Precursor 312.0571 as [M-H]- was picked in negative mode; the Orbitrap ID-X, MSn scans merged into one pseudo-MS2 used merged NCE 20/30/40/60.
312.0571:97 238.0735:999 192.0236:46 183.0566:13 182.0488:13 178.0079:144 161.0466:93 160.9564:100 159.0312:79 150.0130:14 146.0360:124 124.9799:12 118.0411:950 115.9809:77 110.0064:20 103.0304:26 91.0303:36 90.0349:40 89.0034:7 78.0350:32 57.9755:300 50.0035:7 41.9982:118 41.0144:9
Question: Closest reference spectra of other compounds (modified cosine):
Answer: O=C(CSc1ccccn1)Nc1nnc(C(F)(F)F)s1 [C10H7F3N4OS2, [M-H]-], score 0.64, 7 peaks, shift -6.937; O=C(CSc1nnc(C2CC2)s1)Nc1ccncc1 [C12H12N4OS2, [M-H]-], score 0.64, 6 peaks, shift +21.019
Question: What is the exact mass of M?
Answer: 313.0633
Question: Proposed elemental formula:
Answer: C14H11N5O2S
Question: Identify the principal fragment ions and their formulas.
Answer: 178.0079 C7H4N3OS-; 118.0411 C6H4N3-; 57.9755 CNS-
Question: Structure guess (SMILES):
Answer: c1ccncc1-c1nnc(SCC(=O)Nc2ccccn2)o1
